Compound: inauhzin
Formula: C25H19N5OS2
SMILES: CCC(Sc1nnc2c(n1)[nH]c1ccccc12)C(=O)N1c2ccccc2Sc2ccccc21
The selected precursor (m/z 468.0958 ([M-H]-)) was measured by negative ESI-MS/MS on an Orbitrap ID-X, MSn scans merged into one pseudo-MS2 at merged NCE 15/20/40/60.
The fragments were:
above 30% of base peak: [142.0410, 269.0493]
5-30%: [198.0379, 166.0661, 115.0302, 66.0097]
below 5%: [197.0302, 41.0143]
